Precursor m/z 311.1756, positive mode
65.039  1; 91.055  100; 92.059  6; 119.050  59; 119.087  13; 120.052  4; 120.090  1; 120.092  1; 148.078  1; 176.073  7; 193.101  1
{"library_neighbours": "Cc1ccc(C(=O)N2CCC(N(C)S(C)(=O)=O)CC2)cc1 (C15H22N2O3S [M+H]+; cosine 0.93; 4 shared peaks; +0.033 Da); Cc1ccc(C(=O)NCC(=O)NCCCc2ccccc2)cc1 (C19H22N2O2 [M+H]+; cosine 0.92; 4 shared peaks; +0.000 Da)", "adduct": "[M+H]+", "candidate_formulas": "C19H22N2O2 (+0.6 ppm), C13H28Cl2N4 (-2.5 ppm), C7H19F5N8 (+9.8 ppm); 27 CHNOPSFCl formulas within 10 ppm", "formula": "C19H22N2O2", "fragments": "176.073 C10H10NO2+; 119.087 C9H11+; 119.050 C8H7O+; 91.055 C7H7+", "diagnostic_ions": "91.055 = benzyl/tropylium", "smiles": "CCC(NC(=O)CNC(=O)c1ccccc1C)c1ccccc1", "instrument": "Bruker timsTOF Pro 2", "collision_energy": "stepped 20/40/60 eV", "ccs": "181.7"}
